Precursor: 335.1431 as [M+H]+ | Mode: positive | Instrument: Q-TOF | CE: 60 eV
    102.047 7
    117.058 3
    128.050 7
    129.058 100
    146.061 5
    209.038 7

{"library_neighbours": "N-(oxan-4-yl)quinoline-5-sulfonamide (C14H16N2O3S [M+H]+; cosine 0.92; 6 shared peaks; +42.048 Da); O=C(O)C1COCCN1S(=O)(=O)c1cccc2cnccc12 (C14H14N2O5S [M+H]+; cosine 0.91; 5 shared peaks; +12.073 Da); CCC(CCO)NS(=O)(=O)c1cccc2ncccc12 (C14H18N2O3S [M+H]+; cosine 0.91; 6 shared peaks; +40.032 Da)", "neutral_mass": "334.1351", "candidate_formulas": "C17H22N2O3S (+2.1 ppm), C16H27ClO3S (-3.4 ppm), C10H22F3N4O3P (-7.0 ppm); 63 CHNOPSFCl formulas within 10 ppm", "formula": "C17H22N2O3S", "rdbe": "8", "smiles": "C(O)C(C)N(CC1CCC1)S(=O)(=O)c1cccc2ncccc12", "name": "N-(cyclobutylmethyl)-N-(1-hydroxypropan-2-yl)quinoline-5-sulfonamide"}
